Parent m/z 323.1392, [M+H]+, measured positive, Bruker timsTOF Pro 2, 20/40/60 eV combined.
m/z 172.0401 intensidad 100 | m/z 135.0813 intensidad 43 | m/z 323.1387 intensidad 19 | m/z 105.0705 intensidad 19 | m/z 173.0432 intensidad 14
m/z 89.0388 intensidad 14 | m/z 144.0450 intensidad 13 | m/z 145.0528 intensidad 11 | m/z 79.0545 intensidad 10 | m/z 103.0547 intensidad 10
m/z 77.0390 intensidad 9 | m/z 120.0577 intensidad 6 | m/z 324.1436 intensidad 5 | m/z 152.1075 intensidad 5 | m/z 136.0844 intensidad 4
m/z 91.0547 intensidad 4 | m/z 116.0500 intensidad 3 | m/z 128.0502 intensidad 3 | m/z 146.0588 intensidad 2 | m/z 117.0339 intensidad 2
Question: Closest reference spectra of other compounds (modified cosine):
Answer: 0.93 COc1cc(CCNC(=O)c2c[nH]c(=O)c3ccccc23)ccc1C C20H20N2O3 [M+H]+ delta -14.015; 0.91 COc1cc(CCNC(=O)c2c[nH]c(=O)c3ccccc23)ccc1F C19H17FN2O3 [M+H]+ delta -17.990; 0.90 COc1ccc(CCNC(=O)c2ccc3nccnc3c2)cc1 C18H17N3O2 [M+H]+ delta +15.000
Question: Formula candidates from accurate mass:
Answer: C11H20ClFN6O2 (-0.3 ppm), C19H18N2O3 (+0.6 ppm), C11H19F5N2O3 (+1.1 ppm), C11H22N4O5S (+2.6 ppm), C16H22N2O3S (-9.9 ppm); 49 CHNOPSFCl formulas within 10 ppm
Question: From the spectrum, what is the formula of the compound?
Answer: C19H18N2O3
Question: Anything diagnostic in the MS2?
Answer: 91.0547 = benzyl/tropylium, 77.0390 = phenyl
Question: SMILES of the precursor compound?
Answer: COc1ccc(CCNC(=O)c2c[nH]c(=O)c3ccccc23)cc1
